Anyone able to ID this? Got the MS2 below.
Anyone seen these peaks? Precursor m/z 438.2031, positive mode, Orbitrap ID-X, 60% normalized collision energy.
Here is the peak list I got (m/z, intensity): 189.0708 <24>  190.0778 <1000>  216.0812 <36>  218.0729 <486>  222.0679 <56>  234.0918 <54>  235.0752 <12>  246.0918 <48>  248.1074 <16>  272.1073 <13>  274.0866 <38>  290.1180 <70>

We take [M+H]+, so the intact neutral weighs 438.2031 - 1.0073 = 437.1958 Da.
Considering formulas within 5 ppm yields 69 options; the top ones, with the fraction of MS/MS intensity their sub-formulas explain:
C25H23N7O -1.3 ppm, 89%
C24H27N3O5 +1.7 ppm, 98%
C27H26F3NO -1.9 ppm, 89%
C22H32FN3OS2 -2.9 ppm, 86%
m/z 290.1180: C19H16NO2+ (C24H27N3O5); unassigned (C25H23N7O).
Given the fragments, C24H27N3O5 is the most plausible formula (+1.7 ppm; RDBE 13).
Given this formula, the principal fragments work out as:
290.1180 C19H16NO2+, loss of C5H12N2O3
274.0866 C18H12NO2+, loss of C6H16N2O3
246.0918 C17H12NO+, loss of C7H16N2O4
234.0918 C16H12NO+, loss of C8H16N2O4
218.0729 C16H10O+, loss of C8H18N3O4
216.0812 C16H10N+, loss of C8H18N2O5
190.0778 C15H10+, loss of C9H18N3O5
Product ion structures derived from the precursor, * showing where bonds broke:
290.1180 *Cc1ccc(C#Cc2ccc(C(=O)NC(*)C(C)O)cc2)cc1
274.0866 *c1ccc(C#Cc2ccc(C(=O)NC(*)C(C)O)cc2)cc1
234.0918 *Cc1ccc(C#Cc2ccc(C(=O)N*)cc2)cc1
218.0729 *Cc1ccc(C#Cc2ccc(C(*)=O)cc2)cc1
Annotation: CC(O)C(NC(=O)c1ccc(C#Cc2ccc(CN3CCOCC3)cc2)cc1)C(=O)NO, C24H27N3O5
